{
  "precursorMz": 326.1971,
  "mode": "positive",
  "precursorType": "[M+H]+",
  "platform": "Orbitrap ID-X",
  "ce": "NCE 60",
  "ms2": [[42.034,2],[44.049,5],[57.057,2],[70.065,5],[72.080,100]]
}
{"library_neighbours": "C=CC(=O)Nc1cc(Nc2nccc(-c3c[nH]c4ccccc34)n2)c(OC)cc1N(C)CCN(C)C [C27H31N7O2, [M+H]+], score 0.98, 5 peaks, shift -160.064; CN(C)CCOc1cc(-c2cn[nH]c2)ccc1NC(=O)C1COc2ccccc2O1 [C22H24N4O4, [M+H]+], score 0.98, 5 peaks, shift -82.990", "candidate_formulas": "C18H31NS2 (+0.1 ppm), C10H27N7O3S (+0.7 ppm), C18H23N5O (-1.3 ppm); 10 CHNOPSFCl formulas within 5 ppm", "formula": "C18H23N5O", "smiles": "CN(C)CCn1cnc2cc(NC(=O)CCn3cccc3)ccc21"}
